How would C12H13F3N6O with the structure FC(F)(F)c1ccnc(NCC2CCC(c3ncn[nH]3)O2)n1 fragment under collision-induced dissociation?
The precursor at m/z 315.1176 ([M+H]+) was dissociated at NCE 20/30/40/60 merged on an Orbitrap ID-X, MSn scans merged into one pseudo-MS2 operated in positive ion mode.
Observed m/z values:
m/z	Relative intensity	label
315.1180	100	C12H14F3N6O+
134.0712	89	C7H8N3+
152.0818	35	C7H10N3O+
108.0555	25	C5H6N3+
246.0850	23	C10H11F3N3O+
202.0587	22	C8H7F3N3+
65.0385	22	C5H5+
98.0348	19	C3H4N3O+
